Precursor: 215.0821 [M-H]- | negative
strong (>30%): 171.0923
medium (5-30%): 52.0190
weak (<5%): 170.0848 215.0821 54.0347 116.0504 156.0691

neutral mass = 216.0899
formula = C12H12N2O2
precursor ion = C12H11N2O2-
fragments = 171.0923 C11H11N2-, 170.0848 C11H10N2-
groups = carboxylic acid; benzene ring; imidazole
name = 5-methyl-2-(3-methylphenyl)-1H-imidazole-4-carboxylic acid
smiles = Cc1cccc(-c2nc(C(=O)O)c(C)[nH]2)c1
instrument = Orbitrap ID-X, MSn scans merged into one pseudo-MS2
collision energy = stepped or merged NCE 20/30/40/60
